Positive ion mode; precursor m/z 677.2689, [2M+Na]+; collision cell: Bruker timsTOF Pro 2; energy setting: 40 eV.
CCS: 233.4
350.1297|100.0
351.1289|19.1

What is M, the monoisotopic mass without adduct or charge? 327.1394
Anyone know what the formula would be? C15H19F2N3O3
